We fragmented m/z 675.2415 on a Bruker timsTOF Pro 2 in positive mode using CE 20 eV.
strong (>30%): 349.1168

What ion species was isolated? [2M+Na]+. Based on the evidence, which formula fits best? C18H18N2O4. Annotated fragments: 349.1168 C18H18N2NaO4+.
